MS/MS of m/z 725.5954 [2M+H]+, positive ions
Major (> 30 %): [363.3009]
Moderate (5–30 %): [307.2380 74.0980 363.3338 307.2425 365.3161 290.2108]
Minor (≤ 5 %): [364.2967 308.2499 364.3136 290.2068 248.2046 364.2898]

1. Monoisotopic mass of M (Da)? 362.2933
2. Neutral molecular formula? C22H38N2O2
3. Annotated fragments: 363.3009 C22H39N2O2+, 307.2380 C18H31N2O2+, 290.2108 C18H28NO2+, 74.0980 C4H12N+
4. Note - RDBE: 5
5. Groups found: amide
6. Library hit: N-tert-butyl-2-{3-[(tert-butylcarbamoyl)methyl]adamantan-1-yl}acetamide
7. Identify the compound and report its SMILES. CC(C)(C)NC(=O)CC12CC3CC(C1)CC(CC(=O)NC(C)(C)C)(C3)C2
8. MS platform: Bruker timsTOF Pro 2
9. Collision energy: 40 eV
10. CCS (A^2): 281.6
